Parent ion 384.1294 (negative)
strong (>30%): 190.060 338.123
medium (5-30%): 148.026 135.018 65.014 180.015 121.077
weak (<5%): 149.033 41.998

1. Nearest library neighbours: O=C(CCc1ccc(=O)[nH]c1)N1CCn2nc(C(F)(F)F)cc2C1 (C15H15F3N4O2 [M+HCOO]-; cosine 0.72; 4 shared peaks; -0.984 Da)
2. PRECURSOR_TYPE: [M+HCOO]-
3. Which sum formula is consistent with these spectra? C15H16F3N5O
4. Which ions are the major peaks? 338.123 C15H15F3N5O-, 190.060 C7H7F3N3-, 135.018 C4H2F3N2-
5. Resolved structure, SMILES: Cc1cc(NC(=O)N2CCn3nc(C(F)(F)F)cc3C2)cc(C)n1
6. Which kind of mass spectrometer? Orbitrap ID-X, MSn scans merged into one pseudo-MS2
7. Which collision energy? merged NCE 15/20/40/60
